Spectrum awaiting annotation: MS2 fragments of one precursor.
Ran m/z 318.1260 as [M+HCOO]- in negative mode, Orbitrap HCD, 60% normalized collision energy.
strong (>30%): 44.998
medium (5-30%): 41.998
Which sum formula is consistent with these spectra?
C15H16FN3O
Connectivity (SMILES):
Cc1[nH]ncc1CNC(=O)C1CC1c1ccc(F)cc1
